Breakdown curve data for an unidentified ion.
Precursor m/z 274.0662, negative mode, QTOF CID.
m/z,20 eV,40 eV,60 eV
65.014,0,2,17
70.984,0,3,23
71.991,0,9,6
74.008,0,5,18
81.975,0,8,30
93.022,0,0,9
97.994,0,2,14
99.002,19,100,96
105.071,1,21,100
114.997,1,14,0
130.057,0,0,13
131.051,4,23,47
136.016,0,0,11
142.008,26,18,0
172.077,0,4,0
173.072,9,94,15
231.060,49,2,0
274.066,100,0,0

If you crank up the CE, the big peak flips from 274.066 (C13H12N3O2S-) to 105.071 (C8H9-).
adduct	[M-H]-
fragments	231.060 C12H11N2OS-; 142.008 C4H4N3OS-; 131.051 C9H7O-; 105.071 C8H9-; 99.002 C3H3N2S-; 97.994 C3H2N2S-; 81.975 C3NS-
formula	C13H13N3O2S
smiles	Cc1ccccc1CC(=O)Nc1nc(C(N)=O)cs1
